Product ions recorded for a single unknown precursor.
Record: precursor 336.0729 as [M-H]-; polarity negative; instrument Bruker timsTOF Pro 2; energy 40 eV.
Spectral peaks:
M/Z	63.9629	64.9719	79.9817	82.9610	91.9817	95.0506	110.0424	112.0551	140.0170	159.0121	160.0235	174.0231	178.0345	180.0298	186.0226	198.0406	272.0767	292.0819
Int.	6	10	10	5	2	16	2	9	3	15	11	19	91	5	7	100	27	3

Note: [M-H]- assumed; M = 336.0729 + 1.0073 = 337.0802 Da.
Accurate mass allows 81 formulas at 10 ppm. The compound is C13H17F2NO5S (+1.9 ppm, 5 rings plus double bonds).
Subformula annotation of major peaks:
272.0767 C12H15FNO3S-, loss of CHFO2
198.0406 C6H10F2NO2S-, loss of C7H6O3
178.0345 C6H9FNO2S-, loss of C7H7FO3
174.0231 C6H8NO3S-, loss of C7H8F2O2
95.0506 C6H7O-, loss of C7H9F2NO4S
Pieces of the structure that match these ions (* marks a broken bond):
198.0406 *S(=O)(=O)NCC1CCCC1(F)F
174.0231 *NS(=O)(=O)c1c(C)oc(C)c1*
95.0506 *c1c(C)oc(C)c1*
These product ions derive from O=C(O)c1c(C)oc(C)c1S(=O)(=O)NCC1CCCC1(F)F, molecular formula C13H17F2NO5S.
